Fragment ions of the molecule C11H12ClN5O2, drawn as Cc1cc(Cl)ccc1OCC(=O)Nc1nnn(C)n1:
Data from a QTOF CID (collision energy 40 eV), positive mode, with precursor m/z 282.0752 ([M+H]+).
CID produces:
**TALL [over 30%]** 125.016 [C7H6Cl+], 99.055, 84.056
**MEDIUM [5 to 30%]** 112.063 [C3H6N5+], 155.027 [C8H8ClO+], 140.058 [C4H6N5O+], 91.055 [C7H7+]
